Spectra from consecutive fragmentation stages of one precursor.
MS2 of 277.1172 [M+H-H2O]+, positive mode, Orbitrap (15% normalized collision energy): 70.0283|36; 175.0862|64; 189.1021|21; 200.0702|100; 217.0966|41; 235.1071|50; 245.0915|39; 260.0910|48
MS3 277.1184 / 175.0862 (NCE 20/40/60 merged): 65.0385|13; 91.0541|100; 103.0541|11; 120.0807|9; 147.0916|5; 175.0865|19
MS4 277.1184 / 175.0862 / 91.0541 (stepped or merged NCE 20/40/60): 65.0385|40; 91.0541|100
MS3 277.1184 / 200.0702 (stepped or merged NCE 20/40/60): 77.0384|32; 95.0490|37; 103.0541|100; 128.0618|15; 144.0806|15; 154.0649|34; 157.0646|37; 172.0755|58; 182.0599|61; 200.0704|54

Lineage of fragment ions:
C14H17N2O4+, minus C4H6O3 gives C10H11N2O+, minus C3H4N2O gives C7H7+
C14H17N2O4+, minus C2H7NO2 gives C12H10NO2+
1. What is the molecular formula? C14H18N2O5
2. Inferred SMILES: COC(=O)C(Cc1ccccc1)NC(=O)C(N)CC(=O)O
3. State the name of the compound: aspartame
